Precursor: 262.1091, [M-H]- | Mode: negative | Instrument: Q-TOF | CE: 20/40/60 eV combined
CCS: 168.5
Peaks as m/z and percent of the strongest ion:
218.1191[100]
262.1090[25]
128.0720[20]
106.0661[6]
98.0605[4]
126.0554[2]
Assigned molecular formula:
C14H17NO4
Q: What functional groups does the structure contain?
carboxylic acid; amide; benzene ring
Structure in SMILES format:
Cc1ccc(C(=O)O)cc1NC(=O)CC1CCOC1
Name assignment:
4-methyl-3-[2-(oxolan-3-yl)acetamido]benzoic acid
